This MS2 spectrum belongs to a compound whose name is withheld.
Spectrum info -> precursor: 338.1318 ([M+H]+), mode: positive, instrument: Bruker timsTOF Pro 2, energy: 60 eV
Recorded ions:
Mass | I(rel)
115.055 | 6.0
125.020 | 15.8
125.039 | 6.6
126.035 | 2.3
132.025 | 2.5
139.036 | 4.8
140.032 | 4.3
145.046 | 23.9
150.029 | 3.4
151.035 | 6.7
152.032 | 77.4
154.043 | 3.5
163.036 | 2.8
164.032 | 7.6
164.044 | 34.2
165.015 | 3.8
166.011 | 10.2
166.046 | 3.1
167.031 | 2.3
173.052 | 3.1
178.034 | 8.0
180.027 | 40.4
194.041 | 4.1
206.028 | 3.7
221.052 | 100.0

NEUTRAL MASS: 337.1238
PRECURSOR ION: C16H18F2N3O3+
FRAGMENTS: 221.052 C11H7F2N2O+; 178.034 C9H4F2N2+; 164.032 C9H4F2N+
FORMULA: C16H17F2N3O3
RDBE: 9
GROUPS: ester; amide; methoxy; benzene ring; pyrazole; aryl fluoride
SMILES: C(=O)(NCCCC(=O)OC)c1cn(C)nc1-c1ccc(F)cc1F
